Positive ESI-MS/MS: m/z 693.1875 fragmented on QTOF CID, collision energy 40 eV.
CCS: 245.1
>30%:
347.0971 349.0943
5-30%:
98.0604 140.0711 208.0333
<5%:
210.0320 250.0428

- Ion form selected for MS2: [2M+H]+
- Molecule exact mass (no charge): 346.0896
- Determine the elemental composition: C15H17ClF2N2O3
- What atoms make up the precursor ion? C30H35Cl2F4N4O6+
- Can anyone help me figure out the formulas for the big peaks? 208.0333 C8H9ClF2NO+, 140.0711 C7H10NO2+, 98.0604 C5H8NO+
- Connectivity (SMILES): O=C(CC1CCCC(=O)N1)Nc1ccc(Cl)cc1OCC(F)F
